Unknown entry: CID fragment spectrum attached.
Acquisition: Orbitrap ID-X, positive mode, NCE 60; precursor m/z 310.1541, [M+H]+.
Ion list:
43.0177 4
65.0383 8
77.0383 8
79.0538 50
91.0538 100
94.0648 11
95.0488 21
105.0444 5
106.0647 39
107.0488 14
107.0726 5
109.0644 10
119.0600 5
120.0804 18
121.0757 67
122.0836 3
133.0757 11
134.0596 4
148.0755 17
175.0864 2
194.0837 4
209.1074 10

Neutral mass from [M+H]+: 310.1541 - 1.0073 = 309.1468 Da.
Q: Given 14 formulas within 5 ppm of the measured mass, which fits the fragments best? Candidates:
C13H19F4N3O +1.3 ppm, 86%
C8H17F2N9O2 -1.6 ppm, 93%
C11H16FN9O +2.1 ppm, 97%
C18H19N3O2 -2.9 ppm, 98%
C9H21FN7O2P -3.3 ppm, 89%
In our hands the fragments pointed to C18H19N3O2: -2.9 ppm, RDBE 11.
Assigned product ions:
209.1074 C14H13N2+, loss of C4H7NO2
148.0755 C9H10NO+, loss of C9H10N2O
121.0757 C7H9N2+, loss of C11H11NO2
120.0804 C8H10N+, loss of C10H10N2O2
91.0538 C7H7+, loss of C11H13N3O2
79.0538 C6H7+, loss of C12H13N3O2
77.0383 C6H5+, loss of C12H15N3O2; phenyl
For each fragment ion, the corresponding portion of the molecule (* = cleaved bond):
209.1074 *c1ccc(N=Nc2ccccc2C)cc1C
121.0757 *N=Nc1ccccc1C
91.0538 *c1ccccc1C
79.0538 *c1ccccc1*
The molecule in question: Diacetazotol (C18H19N3O2), SMILES CC(=O)N(C(C)=O)c1ccc(N=Nc2ccccc2C)cc1C.
